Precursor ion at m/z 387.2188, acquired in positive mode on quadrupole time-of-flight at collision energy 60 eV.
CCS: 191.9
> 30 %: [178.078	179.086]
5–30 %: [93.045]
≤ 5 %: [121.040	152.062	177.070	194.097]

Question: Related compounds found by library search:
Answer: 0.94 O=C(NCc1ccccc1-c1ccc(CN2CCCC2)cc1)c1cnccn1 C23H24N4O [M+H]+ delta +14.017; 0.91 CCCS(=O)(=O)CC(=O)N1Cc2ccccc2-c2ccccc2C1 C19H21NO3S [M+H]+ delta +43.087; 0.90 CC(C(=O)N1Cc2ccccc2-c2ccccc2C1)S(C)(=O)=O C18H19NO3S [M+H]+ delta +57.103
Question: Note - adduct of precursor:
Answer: [M+H]+
Question: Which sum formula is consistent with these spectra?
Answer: C24H26N4O
Question: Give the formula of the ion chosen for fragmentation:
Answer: C24H27N4O+
Question: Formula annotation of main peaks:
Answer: 179.086 C14H11+, 178.078 C14H10+, 177.070 C14H9+, 93.045 C5H5N2+
Question: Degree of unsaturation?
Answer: 14
Question: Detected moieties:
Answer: amide; tertiary amine; benzene ring; pyrrolidine
Question: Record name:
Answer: 5-methyl-N-({4'-[(pyrrolidin-1-yl)methyl]-[1,1'-biphenyl]-2-yl}methyl)pyrazine-2-carboxamide
Question: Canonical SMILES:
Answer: Cc1cnc(C(=O)NCc2ccccc2-c2ccc(CN3CCCC3)cc2)cn1
